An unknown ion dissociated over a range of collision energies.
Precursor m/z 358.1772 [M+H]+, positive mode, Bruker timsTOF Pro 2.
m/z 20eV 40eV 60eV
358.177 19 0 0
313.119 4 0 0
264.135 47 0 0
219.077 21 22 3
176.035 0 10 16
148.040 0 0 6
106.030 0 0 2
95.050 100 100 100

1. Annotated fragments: 264.135 C13H18N3O3+; 219.077 C11H11N2O3+; 176.035 C9H6NO3+; 95.050 C6H7O+
2. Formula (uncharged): C19H23N3O4
3. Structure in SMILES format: Cc1ccc(CN(CCN(C)C)C(=O)c2ccc3c(c2)NC(=O)CO3)o1
